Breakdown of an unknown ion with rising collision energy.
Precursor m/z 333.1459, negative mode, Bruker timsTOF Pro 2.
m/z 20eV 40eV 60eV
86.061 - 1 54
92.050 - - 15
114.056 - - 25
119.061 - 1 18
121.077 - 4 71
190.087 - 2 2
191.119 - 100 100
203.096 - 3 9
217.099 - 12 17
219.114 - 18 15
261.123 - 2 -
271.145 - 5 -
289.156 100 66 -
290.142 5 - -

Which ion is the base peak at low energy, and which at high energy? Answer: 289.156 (C16H21N2O3-) and 191.119 (C11H15N2O-), respectively.
Adduct: [M-H]-
Formula: C17H22N2O5
Smiles: CC(C)(C(=O)O)C(=O)NCc1cccc(NC(=O)C2CCCO2)c1
